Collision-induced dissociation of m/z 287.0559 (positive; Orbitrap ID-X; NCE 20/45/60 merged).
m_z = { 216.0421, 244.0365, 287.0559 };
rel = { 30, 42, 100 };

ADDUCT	[M+H-2H2O]+
CANDIDATE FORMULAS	C7H20FN4O3PS2 (-0.3 ppm), C8H11F5N4O4 (-0.9 ppm), C8H12ClFN8O3 (-2.3 ppm), C15H14O8 (+2.7 ppm), C9H16F2O10 (-4.3 ppm); 43 CHNOPSFCl formulas within 5 ppm
FORMULA	C15H14O8
FRAGMENTS	244.0365 C13H8O5+, 216.0421 C12H8O4+
SMILES	c1(O)c(O)cc2oc3c(c(=O)c2c1C(=O)OC)COC(C)(O)C3
